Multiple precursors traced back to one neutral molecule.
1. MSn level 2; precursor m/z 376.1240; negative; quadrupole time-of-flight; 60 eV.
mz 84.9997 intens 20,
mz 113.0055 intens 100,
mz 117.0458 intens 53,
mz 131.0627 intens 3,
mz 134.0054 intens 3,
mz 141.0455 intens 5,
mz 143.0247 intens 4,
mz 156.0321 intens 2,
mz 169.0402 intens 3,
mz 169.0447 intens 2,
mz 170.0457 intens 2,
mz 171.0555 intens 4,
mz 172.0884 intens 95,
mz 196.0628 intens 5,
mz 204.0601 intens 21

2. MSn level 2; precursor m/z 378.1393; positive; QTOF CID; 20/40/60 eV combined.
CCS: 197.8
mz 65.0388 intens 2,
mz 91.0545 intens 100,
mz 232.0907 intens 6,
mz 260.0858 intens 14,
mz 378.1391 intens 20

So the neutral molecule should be 377.1313 from 376.1240 as [M-H]-; 377.1320 from 378.1393 as [M+H]+.
Formula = C20H19N5OS
Fragments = from the [M+H]+ precursor, 260.0858 C13H14N3OS+; 232.0907 C12H14N3S+; 91.0545 C7H7+
Smiles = c1(Cn2c(C)nnc2SC(C)C(=O)Nc2cccc(C#N)c2)ccccc1
Name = 2-[(4-benzyl-5-methyl-4H-1,2,4-triazol-3-yl)sulfanyl]-N-(3-cyanophenyl)propanamide
